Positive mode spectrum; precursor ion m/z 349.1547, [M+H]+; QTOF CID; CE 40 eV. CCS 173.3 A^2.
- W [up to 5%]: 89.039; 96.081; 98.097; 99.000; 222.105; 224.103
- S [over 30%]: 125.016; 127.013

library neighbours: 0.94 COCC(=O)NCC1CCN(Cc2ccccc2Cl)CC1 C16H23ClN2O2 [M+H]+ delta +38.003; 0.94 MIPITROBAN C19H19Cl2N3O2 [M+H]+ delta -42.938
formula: C16H21ClN6O
fragments: 222.105 C13H17ClN+; 125.016 C7H6Cl+; 96.081 C6H10N+
smiles: O=C(Cn1cnnn1)NCC1CCN(Cc2ccccc2Cl)CC1
